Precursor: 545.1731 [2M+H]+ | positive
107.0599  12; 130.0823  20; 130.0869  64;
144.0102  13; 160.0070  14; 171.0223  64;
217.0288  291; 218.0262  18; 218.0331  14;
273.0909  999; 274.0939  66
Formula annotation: C11H16N2O4S
Functional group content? carboxylic acid; sulfonamide; pyridine
Which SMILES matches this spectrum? CCC(C)N(CC(=O)O)S(=O)(=O)c1cccnc1
Identify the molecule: 2-[N-(butan-2-yl)pyridine-3-sulfonamido]acetic acid
MS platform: Bruker timsTOF Pro 2
Energy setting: 40 eV
Collision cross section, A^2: 215.1
